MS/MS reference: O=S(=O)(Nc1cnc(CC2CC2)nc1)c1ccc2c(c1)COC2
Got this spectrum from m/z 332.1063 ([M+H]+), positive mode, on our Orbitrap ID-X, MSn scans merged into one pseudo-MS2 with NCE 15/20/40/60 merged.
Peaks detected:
332.1063 : 100 <C16H18N3O3S+>,
149.0944 : 55 <C8H11N3+>,
148.0866 : 30 <C8H10N3+>,
134.0709 : 28 <C7H8N3+>,
122.0835 : 19 <C7H10N2+>,
122.0711 : 6 <C6H8N3+>,
121.0757 : 10 <C7H9N2+>,
109.0631 : 15 <C5H7N3+>,
108.0553 : 30 <C5H6N3+>,
107.0601 : 14 <C6H7N2+>,
91.0538 : 3 <C7H7+>,
82.0523 : 3,
81.0445 : 5 <C4H5N2+>
